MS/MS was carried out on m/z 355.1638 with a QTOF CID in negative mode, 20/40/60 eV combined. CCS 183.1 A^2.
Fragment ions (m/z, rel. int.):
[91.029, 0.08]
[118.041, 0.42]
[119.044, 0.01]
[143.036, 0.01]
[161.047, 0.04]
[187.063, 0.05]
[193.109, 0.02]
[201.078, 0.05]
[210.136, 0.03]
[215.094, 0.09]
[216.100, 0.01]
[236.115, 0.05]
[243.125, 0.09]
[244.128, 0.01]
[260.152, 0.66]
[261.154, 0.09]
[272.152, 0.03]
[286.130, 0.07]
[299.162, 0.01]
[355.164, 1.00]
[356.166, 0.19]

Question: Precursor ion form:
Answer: [M-H]-
Question: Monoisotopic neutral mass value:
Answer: 356.1709
Question: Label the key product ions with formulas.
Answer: 260.152 C13H18N5O-, 243.125 C13H15N4O-, 118.041 C6H4N3-
Question: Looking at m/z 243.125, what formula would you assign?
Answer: C13H15N4O-
Question: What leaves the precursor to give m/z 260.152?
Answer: C3HN3O
Question: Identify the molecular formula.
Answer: C16H20N8O2
Question: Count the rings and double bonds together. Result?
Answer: 11
Question: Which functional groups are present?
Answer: amide; imidazole
Question: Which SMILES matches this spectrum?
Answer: CC(C)C(CCNC(=O)c1c[nH]nn1)NC(=O)c1cnc2cccnn12
